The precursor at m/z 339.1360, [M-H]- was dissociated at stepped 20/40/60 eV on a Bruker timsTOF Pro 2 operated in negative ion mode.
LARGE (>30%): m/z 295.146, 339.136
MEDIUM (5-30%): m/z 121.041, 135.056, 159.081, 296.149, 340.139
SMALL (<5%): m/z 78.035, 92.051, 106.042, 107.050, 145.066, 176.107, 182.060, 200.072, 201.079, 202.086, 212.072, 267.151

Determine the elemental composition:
C19H20N2O4
Deduced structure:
COc1ccccc1CC1CCCN1C(=O)c1cccc(C(=O)O)n1
